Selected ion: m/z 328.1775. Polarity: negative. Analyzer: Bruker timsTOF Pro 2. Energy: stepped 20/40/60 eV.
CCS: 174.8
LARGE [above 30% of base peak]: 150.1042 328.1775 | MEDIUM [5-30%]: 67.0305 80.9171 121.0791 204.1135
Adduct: [M-H]-. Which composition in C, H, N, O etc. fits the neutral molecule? C17H23N5O2. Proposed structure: O=C(C1OCCC1Cn1ccnc1)N1CCC(c2ncc[nH]2)CC1.
